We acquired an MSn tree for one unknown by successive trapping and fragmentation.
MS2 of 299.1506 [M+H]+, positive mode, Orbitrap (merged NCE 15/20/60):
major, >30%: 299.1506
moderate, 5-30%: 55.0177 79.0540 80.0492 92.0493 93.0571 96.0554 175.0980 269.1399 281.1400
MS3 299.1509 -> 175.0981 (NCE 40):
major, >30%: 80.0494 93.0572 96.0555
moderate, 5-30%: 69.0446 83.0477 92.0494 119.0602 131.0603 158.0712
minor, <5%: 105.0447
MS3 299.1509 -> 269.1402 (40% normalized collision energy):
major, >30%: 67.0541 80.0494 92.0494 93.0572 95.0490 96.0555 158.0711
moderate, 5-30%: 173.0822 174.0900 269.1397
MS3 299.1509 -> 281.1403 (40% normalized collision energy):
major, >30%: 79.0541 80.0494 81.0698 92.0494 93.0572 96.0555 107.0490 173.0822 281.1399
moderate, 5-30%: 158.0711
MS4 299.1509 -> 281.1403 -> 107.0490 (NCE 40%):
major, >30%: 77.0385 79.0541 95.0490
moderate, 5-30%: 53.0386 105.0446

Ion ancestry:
C16H19N4O2+ -(C7H8O2)-> C9H11N4+
C16H19N4O2+ -(CH2O)-> C15H17N4O+
C16H19N4O2+ -(H2O)-> C16H17N4O+ -(C9H10N4)-> C7H7O+
Formula: C16H18N4O2
Smiles: O=C(Nc1cnn(Cc2ccncc2)c1)C1CC12CCOC2
